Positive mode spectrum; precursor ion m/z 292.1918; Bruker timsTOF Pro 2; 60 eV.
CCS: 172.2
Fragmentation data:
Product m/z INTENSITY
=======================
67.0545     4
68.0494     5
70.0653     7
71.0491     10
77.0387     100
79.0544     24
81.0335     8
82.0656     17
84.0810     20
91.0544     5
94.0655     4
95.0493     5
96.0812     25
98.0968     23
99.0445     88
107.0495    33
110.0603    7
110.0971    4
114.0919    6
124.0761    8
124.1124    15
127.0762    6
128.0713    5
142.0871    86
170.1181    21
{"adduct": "[M+H]+", "neutral_mass": "291.1834", "formula": "C17H25NO3", "smiles": "CCOC(=O)C1CCCN(CCCOc2ccccc2)C1", "name": "ethyl 1-(3-phenoxypropyl)piperidine-3-carboxylate"}
